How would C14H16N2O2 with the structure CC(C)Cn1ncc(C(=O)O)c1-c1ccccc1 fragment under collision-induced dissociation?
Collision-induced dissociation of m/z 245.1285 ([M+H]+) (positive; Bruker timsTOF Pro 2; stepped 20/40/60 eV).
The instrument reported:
[
171.056/100 = C10H7N2O+,
189.067/57 = C10H9N2O2+,
245.129/30 = C14H17N2O2+,
144.045/20,
77.039/12 = C6H5+,
116.050/12,
89.039/4,
115.055/4,
104.050/3 = C7H6N+
]
CCS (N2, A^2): 155.0
